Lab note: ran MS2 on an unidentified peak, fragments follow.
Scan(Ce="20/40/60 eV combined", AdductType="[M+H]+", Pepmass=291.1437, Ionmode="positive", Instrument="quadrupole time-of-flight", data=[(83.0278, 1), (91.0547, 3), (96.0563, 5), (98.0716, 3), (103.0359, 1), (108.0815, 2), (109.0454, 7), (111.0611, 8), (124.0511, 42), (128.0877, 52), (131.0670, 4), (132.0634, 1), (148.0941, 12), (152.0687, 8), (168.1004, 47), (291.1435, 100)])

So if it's [M+H]+, the molecule itself is 291.1437 - 1.0073 = 290.1364 Da.
21 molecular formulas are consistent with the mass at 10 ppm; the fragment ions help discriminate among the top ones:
C8H19N8O2P -1.5 ppm, 65%
C9H19ClN8O -2.1 ppm, 61%
C12H17F3N4O +3.4 ppm, 99%
C10H14N10O +4.2 ppm, 65%
C11H19FN4O4 -9.0 ppm, 90%
Of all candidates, C12H17F3N4O explains the product ions best (+3.4 ppm, RDBE 5).
Working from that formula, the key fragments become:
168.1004 C7H13F3N+, loss of C5H5N3O
152.0687 C6H9F3N+, loss of C6H9N3O
148.0941 C7H12F2N+, loss of C5H6FN3O
131.0670 C7H9F2+, loss of C5H9FN4O
128.0877 C7H11FN+, loss of C5H7F2N3O
124.0511 C5H6N3O+, loss of C7H12F3N
Our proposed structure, C1CC(C(F)(F)F)C(C)(C)N1C(=O)Nc1ccn(C)n1, matches the formula C12H17F3N4O.
Isomeric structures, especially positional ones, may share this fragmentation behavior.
